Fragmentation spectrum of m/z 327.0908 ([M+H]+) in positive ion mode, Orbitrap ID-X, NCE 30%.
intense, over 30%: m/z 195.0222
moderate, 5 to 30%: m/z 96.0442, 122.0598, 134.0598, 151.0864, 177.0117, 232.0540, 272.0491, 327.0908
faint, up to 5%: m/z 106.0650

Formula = C16H14N4O2S
Fragments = 232.0540 C11H10N3OS+; 177.0117 C8H5N2OS+; 151.0864 C8H11N2O+; 134.0598 C8H8NO+; 96.0442 C5H6NO+
Smiles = O=C(c1cc(-c2cccs2)[nH]n1)N1CC(Oc2cccnc2)C1
